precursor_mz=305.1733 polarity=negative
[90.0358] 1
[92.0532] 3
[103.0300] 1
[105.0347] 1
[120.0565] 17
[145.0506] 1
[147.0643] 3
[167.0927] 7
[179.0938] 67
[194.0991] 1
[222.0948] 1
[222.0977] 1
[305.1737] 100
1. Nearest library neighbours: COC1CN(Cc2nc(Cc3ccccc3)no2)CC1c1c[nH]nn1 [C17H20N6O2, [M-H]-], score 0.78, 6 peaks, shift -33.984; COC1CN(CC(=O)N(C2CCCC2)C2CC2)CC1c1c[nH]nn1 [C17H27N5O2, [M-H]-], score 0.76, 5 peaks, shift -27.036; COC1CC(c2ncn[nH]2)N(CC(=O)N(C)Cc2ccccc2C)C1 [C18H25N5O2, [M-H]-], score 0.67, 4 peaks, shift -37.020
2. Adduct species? [M-H]-
3. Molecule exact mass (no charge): 306.1804
4. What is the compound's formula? C14H22N6O2
5. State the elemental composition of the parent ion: C14H21N6O2-
6. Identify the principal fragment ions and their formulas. 179.0938 C8H11N4O-, 167.0927 C7H11N4O-, 120.0565 C6H6N3-
7. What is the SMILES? COC1CN(Cc2nc(CC(C)C)no2)CC1c1c[nH]nn1
8. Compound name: 5-{[(3S,4S)-3-methoxy-4-(1H-1,2,3-triazol-4-yl)pyrrolidin-1-yl]methyl}-3-(2-methylpropyl)-1,2,4-oxadiazole
9. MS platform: Bruker timsTOF Pro 2
10. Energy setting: 20/40/60 eV combined
11. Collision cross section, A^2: 183.1
